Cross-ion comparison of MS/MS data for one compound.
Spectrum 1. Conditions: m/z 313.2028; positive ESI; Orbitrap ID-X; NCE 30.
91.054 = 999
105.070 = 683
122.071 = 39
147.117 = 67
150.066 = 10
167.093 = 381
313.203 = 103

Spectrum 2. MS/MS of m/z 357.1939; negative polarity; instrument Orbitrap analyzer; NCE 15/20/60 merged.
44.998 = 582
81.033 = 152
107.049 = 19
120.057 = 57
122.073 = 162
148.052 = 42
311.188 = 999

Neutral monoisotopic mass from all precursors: 312.1955 from 313.2028 as [M+H]+; 312.1957 from 357.1939 as [M+HCOO]-.
Formula	C18H24N4O
Fragments	from the [M+HCOO]- precursor, 311.188 C18H23N4O-, 148.052 C7H6N3O-, 122.073 C6H8N3-, 120.057 C6H6N3-, 81.033 C3H3N3-
Smiles	CC(C)CC(NC(=O)C1CCn2ncnc2C1)c1ccccc1
